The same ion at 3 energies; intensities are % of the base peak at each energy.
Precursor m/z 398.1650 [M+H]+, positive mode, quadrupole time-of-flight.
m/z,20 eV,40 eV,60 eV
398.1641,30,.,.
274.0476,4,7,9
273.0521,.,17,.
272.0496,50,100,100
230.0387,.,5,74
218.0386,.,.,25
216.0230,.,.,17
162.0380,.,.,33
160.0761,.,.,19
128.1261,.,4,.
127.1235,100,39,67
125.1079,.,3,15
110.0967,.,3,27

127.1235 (C7H15N2+) rules the low-energy spectrum, and 272.0496 (C13H10N3O2S+) rules the high-energy one.
fragments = 272.0496 C13H10N3O2S+, 230.0387 C11H8N3OS+, 218.0386 C10H8N3OS+, 216.0230 C10H6N3OS+, 127.1235 C7H15N2+, 125.1079 C7H13N2+, 110.0967 C7H12N+
formula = C20H23N5O2S
smiles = O=C1CCc2cc(-c3csc(NC(=O)N4CCC5CNCC5C4)n3)ccc2N1
